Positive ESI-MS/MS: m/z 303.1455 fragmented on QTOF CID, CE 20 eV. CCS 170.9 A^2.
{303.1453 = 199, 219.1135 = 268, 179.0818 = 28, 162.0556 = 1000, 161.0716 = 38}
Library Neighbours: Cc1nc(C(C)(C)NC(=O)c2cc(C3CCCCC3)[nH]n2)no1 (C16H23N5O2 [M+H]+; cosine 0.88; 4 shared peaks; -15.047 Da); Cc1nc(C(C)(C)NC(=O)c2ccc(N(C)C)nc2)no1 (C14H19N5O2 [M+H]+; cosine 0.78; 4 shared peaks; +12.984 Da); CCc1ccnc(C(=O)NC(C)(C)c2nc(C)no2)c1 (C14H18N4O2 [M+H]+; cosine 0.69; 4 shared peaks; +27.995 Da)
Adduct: [M+H]+
Neutral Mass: 302.1379
Candidate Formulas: C15H18N4O3 (+1.1 ppm), C9H24Cl2N6O (-2.1 ppm), C11H22F3N2O2P (+3.7 ppm), C14H23ClN2O3 (-5.0 ppm); 33 CHNOPSFCl formulas within 10 ppm
Formula: C15H18N4O3
Precursor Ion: C15H19N4O3+
Fragments: 219.1135 C12H15N2O2+, 162.0556 C9H8NO2+, 161.0716 C9H9N2O+
Rdbe: 9
Smiles: Cc1noc(C(C)(C)NC(=O)c2cc3c([nH]c2=O)CCC3)n1
